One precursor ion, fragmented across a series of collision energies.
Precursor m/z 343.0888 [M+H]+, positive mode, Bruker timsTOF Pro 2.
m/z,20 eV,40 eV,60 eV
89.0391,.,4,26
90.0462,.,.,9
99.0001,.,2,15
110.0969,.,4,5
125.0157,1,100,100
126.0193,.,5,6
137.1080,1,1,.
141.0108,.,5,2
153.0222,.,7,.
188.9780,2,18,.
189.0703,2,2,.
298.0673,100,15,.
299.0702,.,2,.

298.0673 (C14H17ClNO2S+) rules the low-energy spectrum, and 125.0157 (C7H6Cl+) rules the high-energy one.
Which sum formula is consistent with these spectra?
C15H19ClN2O3S
Resolved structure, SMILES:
c1(S(=O)(=O)N2CC3CCCC3C2C(N)=O)c(C)cccc1Cl
